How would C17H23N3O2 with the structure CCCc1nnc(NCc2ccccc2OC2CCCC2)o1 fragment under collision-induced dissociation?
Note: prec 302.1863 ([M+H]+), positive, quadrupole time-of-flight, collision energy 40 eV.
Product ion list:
Ion m/z:
77.039,79.055,107.050,111.056,128.083
INTENSITY:
9,7,100,2,3
ion:
C6H5+,C6H7+,C7H7O+,C5H7N2O+,C5H10N3O+
